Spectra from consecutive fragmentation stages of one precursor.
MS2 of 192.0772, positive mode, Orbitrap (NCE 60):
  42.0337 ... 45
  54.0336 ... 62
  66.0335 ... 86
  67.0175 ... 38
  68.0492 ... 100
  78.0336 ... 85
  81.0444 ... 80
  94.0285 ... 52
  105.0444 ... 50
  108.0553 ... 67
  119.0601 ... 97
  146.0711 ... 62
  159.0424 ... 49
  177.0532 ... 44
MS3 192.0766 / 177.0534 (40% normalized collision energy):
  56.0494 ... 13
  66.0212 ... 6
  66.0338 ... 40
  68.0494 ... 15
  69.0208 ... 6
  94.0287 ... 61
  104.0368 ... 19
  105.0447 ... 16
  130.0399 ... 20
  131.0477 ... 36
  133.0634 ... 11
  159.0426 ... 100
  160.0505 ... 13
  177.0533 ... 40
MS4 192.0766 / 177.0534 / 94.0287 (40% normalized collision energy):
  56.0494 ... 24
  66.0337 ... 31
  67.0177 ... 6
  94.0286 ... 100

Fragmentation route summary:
C9H10N3O2+, minus CH3 gives C8H7N3O2+
PRECURSOR_TYPE: [M+H]+. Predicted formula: C9H9N3O2. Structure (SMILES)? OC(=O)c1cnc2cc(C)nn2c1C.
